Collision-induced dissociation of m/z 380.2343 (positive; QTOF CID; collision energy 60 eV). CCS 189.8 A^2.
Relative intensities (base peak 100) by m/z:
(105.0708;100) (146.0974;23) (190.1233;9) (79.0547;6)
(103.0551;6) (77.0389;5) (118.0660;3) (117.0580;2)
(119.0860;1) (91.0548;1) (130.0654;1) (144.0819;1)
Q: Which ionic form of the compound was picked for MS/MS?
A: [M+H]+
Q: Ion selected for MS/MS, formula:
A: C23H30N3O2+
Q: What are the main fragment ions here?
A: 190.1233 C12H16NO+, 146.0974 C10H12N+, 105.0708 C8H9+, 103.0551 C8H7+, 79.0547 C6H7+
Q: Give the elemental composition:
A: C23H29N3O2
Q: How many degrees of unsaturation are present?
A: 11
Q: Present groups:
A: amide, secondary amine, tertiary amine, benzene ring, morpholine
Q: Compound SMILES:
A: C(=O)(C(C)NCc1ccccc1CN1CCOCC1)N1CCc2ccccc21
Q: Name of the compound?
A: 1-(2,3-dihydro-1H-indol-1-yl)-2-[({2-[(morpholin-4-yl)methyl]phenyl}methyl)amino]propan-1-one
